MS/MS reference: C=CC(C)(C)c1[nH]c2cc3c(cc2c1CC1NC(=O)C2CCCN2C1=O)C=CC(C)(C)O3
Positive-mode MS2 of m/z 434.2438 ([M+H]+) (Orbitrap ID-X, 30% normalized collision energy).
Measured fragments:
above 30% of base peak: 212.1072 [C14H14NO+], 366.1812 [C21H24N3O3+], 280.1700 [C19H22NO+]. 5-30%: 378.1815 [C22H24N3O3+], 252.1021 [C16H14NO2+]. below 5%: 226.1231 [C15H16NO+], 214.1232 [C14H16NO+], 281.1738, 350.1498 [C20H20N3O3+], 69.0697 [C5H9+], 434.2433 [C26H32N3O3+].
